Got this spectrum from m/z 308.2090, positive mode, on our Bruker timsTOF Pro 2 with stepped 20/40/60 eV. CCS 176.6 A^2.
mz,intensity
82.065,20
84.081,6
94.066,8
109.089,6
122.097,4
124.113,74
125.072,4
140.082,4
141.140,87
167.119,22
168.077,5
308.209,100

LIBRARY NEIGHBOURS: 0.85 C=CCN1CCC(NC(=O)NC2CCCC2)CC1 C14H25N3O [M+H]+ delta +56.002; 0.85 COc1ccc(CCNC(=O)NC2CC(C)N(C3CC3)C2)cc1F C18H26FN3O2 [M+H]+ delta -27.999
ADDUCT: [M+H]+
NEUTRAL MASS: 307.2008
CANDIDATE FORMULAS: C15H25N5O2 (+2.9 ppm), C15H33NOS2 (+4.4 ppm), C10H26ClN9 (+5.7 ppm), C12H29N5O2S (-8.0 ppm), C10H23F2N9 (-8.9 ppm); 9 CHNOPSFCl formulas within 10 ppm
FORMULA: C15H25N5O2
FRAGMENTS: 167.119 C9H15N2O+; 141.140 C8H17N2+; 124.113 C8H14N+; 94.066 C6H8N+; 82.065 C5H8N+
RDBE: 6
SMILES: COCCn1cc(NC(=O)NC2CN(C3CC3)CC2C)cn1
